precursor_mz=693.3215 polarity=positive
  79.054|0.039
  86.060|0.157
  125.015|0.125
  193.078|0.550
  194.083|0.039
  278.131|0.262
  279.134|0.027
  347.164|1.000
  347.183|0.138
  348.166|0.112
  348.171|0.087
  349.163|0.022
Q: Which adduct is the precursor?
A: [2M+H]+
Q: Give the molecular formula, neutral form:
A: C18H23ClN4O
Q: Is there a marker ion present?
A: 125.015 = chlorobenzyl
Q: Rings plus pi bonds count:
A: 9
Q: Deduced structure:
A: n1(CCC(=O)N(C)C(c2ccc(Cl)cc2)C2CCCC2)cncn1
Q: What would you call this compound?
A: N-[(4-chlorophenyl)(cyclopentyl)methyl]-N-methyl-3-(1H-1,2,4-triazol-1-yl)propanamide
Q: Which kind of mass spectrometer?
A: Bruker timsTOF Pro 2
Q: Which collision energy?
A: 20/40/60 eV combined
